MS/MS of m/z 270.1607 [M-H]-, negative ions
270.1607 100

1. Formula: C16H21N3O
2. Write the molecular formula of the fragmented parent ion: C16H20N3O-
3. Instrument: Orbitrap ID-X
4. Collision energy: 20% (normalized)
